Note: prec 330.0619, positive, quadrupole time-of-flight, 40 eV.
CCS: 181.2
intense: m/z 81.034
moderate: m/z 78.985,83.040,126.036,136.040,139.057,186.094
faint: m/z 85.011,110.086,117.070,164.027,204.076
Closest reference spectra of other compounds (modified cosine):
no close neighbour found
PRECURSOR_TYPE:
[M+Na]+
Which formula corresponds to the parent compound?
C14H14ClN3O3
Fragment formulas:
186.094 C12H12NO+, 136.040 C7H6NO2+, 110.086 C6H10N2+, 81.034 C5H5O+
Structure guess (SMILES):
c1ccc(CN(CC(=O)NC(N)=O)c2ccc(Cl)cc2)o1
What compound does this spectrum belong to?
{2-[(4-chlorophenyl)[(furan-2-yl)methyl]amino]acetyl}urea
